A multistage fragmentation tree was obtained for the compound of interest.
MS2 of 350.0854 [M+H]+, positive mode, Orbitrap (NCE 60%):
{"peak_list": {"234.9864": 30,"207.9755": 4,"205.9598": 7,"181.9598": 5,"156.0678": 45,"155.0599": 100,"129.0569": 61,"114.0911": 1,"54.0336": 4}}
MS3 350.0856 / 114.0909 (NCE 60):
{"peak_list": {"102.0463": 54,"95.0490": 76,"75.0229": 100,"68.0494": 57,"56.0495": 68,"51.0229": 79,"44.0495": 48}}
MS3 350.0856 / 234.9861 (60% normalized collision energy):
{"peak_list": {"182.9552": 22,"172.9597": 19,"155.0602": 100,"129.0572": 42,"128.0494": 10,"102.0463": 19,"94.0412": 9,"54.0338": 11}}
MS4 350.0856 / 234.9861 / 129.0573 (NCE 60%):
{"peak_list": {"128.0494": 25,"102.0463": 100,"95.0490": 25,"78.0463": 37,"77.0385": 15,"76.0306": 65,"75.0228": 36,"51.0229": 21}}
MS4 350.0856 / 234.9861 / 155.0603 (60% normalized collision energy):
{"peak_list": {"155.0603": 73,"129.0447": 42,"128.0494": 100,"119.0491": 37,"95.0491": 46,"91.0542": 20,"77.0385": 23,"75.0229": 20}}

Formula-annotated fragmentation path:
C16H21BrN3O+, minus C10H9BrN2 gives C6H12NO+
C16H21BrN3O+, minus C6H13NO gives C10H8BrN2+, minus BrH gives C10H7N2+
1. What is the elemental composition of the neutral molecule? C16H20BrN3O
2. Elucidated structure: CCC1CN(Cc2cnn(-c3ccc(Br)cc3)c2)CC1O
